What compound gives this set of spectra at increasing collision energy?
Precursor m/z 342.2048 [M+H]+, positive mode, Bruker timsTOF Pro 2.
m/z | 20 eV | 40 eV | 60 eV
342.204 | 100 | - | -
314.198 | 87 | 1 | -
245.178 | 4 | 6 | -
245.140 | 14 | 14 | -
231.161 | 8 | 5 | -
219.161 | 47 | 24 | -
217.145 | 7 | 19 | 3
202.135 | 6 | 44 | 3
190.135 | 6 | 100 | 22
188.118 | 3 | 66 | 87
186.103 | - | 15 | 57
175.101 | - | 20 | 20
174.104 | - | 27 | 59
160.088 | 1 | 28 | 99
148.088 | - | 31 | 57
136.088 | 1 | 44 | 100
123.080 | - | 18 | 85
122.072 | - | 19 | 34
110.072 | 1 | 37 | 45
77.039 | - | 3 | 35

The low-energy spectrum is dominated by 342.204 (C17H24N7O+), the high-energy spectrum by 136.088 (C7H10N3+).
FORMULA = C17H23N7O
SMILES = CCn1nncc1C(=O)N1CC(c2nc(C3CC3)n[nH]2)C(C2CC2)C1
